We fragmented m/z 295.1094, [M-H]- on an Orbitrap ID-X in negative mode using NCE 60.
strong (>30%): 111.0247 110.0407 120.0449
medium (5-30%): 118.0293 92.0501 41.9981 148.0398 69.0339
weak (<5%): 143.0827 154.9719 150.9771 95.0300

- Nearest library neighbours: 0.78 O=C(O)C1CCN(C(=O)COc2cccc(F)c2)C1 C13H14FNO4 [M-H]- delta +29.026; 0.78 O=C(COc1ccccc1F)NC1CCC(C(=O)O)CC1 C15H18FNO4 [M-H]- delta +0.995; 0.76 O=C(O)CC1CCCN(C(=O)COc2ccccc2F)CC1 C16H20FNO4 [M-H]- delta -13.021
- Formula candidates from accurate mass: C11H22Cl2N4O (-1.3 ppm), C14H17FN2O4 (-1.9 ppm), C9H17F5N2O3 (+2.5 ppm), C12H17ClN6O (+4.9 ppm); 17 CHNOPSFCl formulas within 5 ppm
- Elemental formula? C14H17FN2O4
- Groups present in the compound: amide, alcohol, benzene ring, piperidine, aryl fluoride
- Proposed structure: NC(=O)C1(O)CCN(C(=O)COc2ccccc2F)CC1
- Which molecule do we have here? 1-[2-(2-fluorophenoxy)acetyl]-4-hydroxypiperidine-4-carboxamide
